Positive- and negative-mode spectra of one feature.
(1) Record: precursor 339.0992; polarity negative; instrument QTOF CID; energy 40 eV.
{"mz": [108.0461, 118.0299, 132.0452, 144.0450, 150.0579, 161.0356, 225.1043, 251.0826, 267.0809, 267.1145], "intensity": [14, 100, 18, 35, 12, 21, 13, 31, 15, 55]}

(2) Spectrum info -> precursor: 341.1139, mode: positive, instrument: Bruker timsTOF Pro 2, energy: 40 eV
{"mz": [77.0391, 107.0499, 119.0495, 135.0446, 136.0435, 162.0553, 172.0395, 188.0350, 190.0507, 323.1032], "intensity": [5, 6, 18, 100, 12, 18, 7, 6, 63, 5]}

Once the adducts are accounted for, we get 340.1065 from 339.0992 as [M-H]-; 340.1066 from 341.1139 as [M+H]+.
1. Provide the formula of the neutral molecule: C18H16N2O5
2. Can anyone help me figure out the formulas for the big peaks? from the [M-H]- precursor, 267.1145 C16H15N2O2-; 251.0826 C15H11N2O2-; 161.0356 C8H5N2O2-; 144.0450 C9H6NO-; 118.0299 C7H4NO-
3. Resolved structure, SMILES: C(NC(=O)c1cccc2c1OC(C)C(=O)N2)c1cccc(C(=O)O)c1
